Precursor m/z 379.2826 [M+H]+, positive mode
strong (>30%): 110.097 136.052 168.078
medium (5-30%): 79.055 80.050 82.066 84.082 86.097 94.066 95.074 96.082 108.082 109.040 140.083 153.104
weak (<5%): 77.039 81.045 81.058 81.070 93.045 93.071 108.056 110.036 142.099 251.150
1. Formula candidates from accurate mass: C16H35FN6O3 (-0.4 ppm), C19H34N6O2 (+2.6 ppm), C19H42N2OS2 (+3.9 ppm); 22 CHNOPSFCl formulas within 10 ppm
2. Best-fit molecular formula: C19H34N6O2
3. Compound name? 3-[1-(2-methoxyethyl)-1H-pyrazol-4-yl]-1-({1'-methyl-[1,4'-bipiperidin]-4'-yl}methyl)urea
4. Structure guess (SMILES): COCCn1cc(NC(=O)NCC2(N3CCCCC3)CCN(C)CC2)cn1
5. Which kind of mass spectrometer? Bruker timsTOF Pro 2
6. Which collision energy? 60 eV
7. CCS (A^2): 194.0
